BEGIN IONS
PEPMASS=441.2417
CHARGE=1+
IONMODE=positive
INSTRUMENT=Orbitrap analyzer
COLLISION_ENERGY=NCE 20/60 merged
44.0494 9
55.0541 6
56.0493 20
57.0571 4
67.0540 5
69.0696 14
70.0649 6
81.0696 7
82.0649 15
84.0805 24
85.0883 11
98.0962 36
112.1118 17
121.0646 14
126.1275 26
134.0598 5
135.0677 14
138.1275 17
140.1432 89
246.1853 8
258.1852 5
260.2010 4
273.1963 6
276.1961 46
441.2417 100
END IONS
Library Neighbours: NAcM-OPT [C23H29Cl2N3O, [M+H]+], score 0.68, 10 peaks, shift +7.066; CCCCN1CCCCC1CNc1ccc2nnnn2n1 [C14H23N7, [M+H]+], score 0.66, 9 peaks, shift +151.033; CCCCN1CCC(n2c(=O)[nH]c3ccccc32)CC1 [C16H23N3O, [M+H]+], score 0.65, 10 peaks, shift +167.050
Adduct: [M+H]+
Candidate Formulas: C22H36N2O5S (-0.2 ppm), C28H34F2S (-1.1 ppm), C22H33F5O3 (-1.3 ppm), C18H30ClFN10 (+3.8 ppm), C19H35ClF2N4O3 (-4.9 ppm); 57 CHNOPSFCl formulas within 5 ppm
Formula: C22H36N2O5S
Precursor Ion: C22H37N2O5S+
Fragments: 276.1961 C17H26NO2+, 140.1432 C9H18N+, 138.1275 C9H16N+, 126.1275 C8H16N+, 112.1118 C7H14N+, 98.0962 C6H12N+, 84.0805 C5H10N+, 56.0493 C3H6N+
Smiles: CCCCS(=O)(=O)NC(Cc1ccc(OCCCCC2CCNCC2)cc1)C(=O)O
Name: tirofiban
